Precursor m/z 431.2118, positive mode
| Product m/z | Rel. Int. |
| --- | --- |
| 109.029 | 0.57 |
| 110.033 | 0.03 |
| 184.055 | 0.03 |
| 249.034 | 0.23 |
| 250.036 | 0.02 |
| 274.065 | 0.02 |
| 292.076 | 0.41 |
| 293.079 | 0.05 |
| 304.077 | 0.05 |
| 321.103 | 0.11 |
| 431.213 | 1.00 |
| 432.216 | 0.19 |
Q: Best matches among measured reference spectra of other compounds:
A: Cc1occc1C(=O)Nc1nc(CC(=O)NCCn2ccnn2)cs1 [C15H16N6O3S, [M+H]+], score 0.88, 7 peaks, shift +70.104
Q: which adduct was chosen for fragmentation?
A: [M+H]+
Q: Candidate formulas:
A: C22H30N4O3S (+1.5 ppm), C21H35Cl2F3O (+6.5 ppm), C18H31F4N2O3P (+8.6 ppm); 131 CHNOPSFCl formulas within 10 ppm
Q: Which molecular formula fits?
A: C22H30N4O3S
Q: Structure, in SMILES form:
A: Cc1occc1C(=O)Nc1nc(CC(=O)NCCN2CC=C(C(C)(C)C)CC2)cs1
Q: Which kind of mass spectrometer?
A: Bruker timsTOF Pro 2
Q: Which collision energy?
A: stepped 20/40/60 eV
Q: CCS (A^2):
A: 216.6
